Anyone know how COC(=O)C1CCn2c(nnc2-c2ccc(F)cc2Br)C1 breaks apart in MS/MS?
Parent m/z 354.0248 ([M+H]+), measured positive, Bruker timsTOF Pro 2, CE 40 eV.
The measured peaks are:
DOMINANT (over 30%): 294.0047; 354.0258. INTERMEDIATE (5 to 30%): 95.0611; 199.9514; 215.0866; 291.9887. MINOR (up to 5%): 253.9733.
Ion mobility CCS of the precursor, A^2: 165.9
